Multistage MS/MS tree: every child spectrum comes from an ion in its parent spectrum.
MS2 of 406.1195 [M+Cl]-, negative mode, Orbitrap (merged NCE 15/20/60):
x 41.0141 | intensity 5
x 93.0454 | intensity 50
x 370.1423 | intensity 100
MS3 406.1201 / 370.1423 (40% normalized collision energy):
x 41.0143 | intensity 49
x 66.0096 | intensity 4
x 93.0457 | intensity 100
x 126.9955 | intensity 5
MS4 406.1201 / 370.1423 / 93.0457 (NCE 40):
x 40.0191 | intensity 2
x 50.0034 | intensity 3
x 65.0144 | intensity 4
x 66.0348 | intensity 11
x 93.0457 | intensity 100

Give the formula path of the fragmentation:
C19H22Cl2N5O-, minus ClH gives C19H21ClN5O-, minus C14H16ClN3O gives C5H5N2-
{"formula": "C19H22ClN5O", "smiles": "N#CNC(=NCCCCCCOc1ccc(Cl)cc1)Nc1ccncc1"}
